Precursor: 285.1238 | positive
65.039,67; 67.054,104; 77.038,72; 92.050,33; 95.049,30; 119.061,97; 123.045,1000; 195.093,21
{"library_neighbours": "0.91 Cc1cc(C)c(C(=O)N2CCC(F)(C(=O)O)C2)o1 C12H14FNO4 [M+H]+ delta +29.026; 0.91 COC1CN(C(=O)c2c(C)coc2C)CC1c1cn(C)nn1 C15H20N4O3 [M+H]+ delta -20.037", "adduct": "[M+H]+", "formula": "C16H16N2O3", "precursor_ion": "C16H17N2O3+", "smiles": "Cc1cc(C)c(C(=O)N2c3ccccc3NC(=O)C2C)o1", "instrument": "Bruker timsTOF Pro 2", "collision_energy": "60 eV", "ccs": "163.6"}
